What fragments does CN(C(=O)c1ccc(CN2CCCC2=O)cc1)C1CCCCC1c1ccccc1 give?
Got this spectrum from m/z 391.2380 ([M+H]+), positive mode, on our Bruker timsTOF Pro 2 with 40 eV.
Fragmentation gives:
> m=70.0655 h=2
> m=81.0700 h=16
> m=91.0543 h=100
> m=98.0602 h=23
> m=105.0700 h=3
> m=117.0702 h=11
> m=120.0811 h=28
> m=148.0763 h=87
> m=159.1171 h=7
> m=176.1073 h=6
> m=202.0869 h=61
> m=215.1183 h=4
> m=233.1288 h=39
CCS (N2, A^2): 195.0
